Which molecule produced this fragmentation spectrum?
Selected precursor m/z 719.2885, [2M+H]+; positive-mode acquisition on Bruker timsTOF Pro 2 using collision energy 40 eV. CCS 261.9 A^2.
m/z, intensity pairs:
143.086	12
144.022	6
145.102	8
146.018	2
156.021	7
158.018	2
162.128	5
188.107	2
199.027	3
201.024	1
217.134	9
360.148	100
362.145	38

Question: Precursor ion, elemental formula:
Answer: C38H45Cl2N6O4+
Question: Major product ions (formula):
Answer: 360.148 C19H23ClN3O2+, 217.134 C13H17N2O+, 143.086 C11H11+
Question: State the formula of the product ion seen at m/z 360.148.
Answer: C19H23ClN3O2+
Question: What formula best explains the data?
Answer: C19H22ClN3O2
Question: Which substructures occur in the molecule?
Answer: methoxy, urea, benzene ring, pyridine, aryl chloride
Question: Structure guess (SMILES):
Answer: n1cc(CNC(=O)N2CC(Cc3cccc(C)c3)C2)cc(Cl)c1OC
